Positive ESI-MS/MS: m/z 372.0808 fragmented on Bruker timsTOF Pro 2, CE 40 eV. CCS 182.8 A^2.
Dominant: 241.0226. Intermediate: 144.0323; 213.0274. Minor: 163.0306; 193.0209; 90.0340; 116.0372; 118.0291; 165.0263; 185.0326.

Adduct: [M+H]+
Neutral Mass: 371.0729
Precursor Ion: C15H13F3N3O5+
Fragments: 241.0226 C10H4F3N2O2+; 213.0274 C9H4F3N2O+
Formula: C15H12F3N3O5
Rdbe: 10
Groups: carboxylic acid; amide; benzene ring; morpholine; trifluoromethyl
Smiles: O=C(O)C1CN(C(=O)c2ccc(-c3noc(C(F)(F)F)n3)cc2)CCO1
